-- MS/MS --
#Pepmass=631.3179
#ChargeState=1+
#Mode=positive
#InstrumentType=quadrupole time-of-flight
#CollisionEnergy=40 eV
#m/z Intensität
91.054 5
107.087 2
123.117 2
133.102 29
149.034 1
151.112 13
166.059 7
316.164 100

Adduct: [2M+H]+. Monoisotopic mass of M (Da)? 315.1558. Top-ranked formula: C15H20F3N3O. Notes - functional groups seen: amide; imidazole; trifluoromethyl. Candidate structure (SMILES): O=C(NCc1ncc(C(F)(F)F)[nH]1)C1CC1C1CCCCC1.
